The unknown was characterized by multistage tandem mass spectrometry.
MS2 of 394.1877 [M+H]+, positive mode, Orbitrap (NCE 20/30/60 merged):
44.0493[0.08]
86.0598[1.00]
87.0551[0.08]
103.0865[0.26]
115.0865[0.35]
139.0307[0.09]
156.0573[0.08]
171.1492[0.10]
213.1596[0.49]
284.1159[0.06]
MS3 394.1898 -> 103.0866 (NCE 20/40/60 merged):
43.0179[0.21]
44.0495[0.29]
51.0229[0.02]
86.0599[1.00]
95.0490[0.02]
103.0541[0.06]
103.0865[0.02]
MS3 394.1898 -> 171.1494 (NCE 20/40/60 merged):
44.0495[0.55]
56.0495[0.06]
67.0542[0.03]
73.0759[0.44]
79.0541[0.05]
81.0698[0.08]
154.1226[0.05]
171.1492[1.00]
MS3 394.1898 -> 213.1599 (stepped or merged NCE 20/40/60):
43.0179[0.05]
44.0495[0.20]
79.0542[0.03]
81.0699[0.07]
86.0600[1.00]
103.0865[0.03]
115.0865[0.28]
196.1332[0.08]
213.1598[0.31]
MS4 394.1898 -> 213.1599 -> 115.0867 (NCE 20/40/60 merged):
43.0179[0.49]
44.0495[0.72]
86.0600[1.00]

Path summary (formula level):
C20H29ClN3O3+ -(C11H10ClNO2)-> C9H19N2O+
C20H29ClN3O3+ -(C9H8ClNO)-> C11H21N2O2+ -(C6H10O)-> C5H11N2O+
formula	C20H28ClN3O3
smiles	CC(=O)N1CCN(C(=O)NCCc2ccc(Cl)cc2)CCC12CCOCC2
name	7-acetyl-N-[2-(4-chlorophenyl)ethyl]-3-oxa-7,10-diazaspiro[5.6]dodecane-10-carboxamide
